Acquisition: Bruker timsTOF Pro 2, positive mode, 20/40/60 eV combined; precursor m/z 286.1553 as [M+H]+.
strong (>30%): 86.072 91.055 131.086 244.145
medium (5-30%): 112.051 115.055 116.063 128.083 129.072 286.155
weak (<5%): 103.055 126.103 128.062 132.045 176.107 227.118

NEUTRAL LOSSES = C2H2O (ketene) to 244.145
FORMULA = C16H19N3O2
SMILES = n1c(CCNC(C)=O)noc1C(c1ccccc1)C1CC1
NAME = N-(2-{5-[cyclopropyl(phenyl)methyl]-1,2,4-oxadiazol-3-yl}ethyl)acetamide
